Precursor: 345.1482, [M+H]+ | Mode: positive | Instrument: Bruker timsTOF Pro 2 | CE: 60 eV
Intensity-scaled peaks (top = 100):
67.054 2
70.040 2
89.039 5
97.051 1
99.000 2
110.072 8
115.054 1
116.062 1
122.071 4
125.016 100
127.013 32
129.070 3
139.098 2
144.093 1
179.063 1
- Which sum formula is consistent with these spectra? C18H21ClN4O
- Give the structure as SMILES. C(=O)(NCc1nncn1C1CC1)C1(c2cccc(Cl)c2)CCCC1
